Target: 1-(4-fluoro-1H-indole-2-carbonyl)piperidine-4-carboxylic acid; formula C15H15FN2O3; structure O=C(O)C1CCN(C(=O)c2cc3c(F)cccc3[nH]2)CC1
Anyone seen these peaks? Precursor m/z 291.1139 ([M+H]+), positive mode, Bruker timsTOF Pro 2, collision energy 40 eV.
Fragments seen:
> 67.055   5
> 84.081   24
> 94.066   2
> 107.029   15
> 110.060   8
> 112.077   37
> 128.071   2
> 130.087   30
> 134.041   40
> 162.036   100
